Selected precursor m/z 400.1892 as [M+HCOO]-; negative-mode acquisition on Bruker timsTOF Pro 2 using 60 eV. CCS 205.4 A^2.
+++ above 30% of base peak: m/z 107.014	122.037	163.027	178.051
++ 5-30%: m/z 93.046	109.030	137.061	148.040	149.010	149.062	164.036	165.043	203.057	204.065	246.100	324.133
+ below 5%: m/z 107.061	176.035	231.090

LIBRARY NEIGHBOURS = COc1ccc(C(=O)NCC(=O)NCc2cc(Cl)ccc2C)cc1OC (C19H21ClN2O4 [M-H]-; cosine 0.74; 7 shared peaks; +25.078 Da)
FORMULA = C20H25N3O3
SMILES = COc1ccc(C(=O)NCC2CCN(c3ccncc3)CC2)cc1OC
